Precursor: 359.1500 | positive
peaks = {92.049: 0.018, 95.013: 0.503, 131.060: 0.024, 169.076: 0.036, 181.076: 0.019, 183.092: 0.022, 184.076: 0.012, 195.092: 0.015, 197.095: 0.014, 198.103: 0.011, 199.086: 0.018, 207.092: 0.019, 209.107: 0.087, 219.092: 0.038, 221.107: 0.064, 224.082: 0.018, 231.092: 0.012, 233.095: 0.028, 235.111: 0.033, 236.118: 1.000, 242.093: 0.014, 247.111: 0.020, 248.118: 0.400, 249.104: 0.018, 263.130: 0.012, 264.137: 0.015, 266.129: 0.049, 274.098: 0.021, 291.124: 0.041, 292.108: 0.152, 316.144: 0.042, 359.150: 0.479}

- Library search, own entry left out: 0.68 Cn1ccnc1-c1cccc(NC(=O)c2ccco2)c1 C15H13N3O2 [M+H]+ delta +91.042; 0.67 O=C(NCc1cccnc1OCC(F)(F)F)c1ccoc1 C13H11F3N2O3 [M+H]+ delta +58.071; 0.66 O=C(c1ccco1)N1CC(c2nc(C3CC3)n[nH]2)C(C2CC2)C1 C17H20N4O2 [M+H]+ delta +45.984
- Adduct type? [M+H]+
- Proposed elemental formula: C21H18N4O2
- Output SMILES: Cc1ccccc1-n1nc2c(c1-n1cccc1)CN(C(=O)c1ccco1)C2
- Which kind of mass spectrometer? Orbitrap ID-X
- Which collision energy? 30% (normalized)
